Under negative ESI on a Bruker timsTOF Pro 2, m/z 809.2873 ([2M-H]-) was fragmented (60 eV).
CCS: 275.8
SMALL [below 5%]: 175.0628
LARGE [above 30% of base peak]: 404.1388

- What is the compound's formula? C18H23N5O4S
- Elucidated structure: Cc1c(C(=O)N2CCS(=O)(=O)C3(CCCCC3)C2)cnn1-c1ccc(=O)[nH]n1
